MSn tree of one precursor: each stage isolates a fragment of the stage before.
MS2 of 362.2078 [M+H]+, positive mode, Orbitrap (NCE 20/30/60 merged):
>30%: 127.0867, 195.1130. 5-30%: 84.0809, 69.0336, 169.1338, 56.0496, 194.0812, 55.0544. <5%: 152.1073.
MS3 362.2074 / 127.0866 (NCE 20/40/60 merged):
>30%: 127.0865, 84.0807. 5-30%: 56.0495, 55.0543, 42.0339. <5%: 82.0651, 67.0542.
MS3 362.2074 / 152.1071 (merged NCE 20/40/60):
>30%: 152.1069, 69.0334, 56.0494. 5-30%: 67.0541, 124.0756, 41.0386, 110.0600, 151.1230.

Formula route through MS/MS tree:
C19H28N3O4+, minus C13H17NO3 gives C6H11N2O+
C19H28N3O4+, minus C10H14N2O3 gives C9H14NO+
1. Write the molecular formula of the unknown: C19H27N3O4
2. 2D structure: CCOc1cc(NC(=O)N2CCC(NC(=O)C3CC3)CC2)ccc1OC
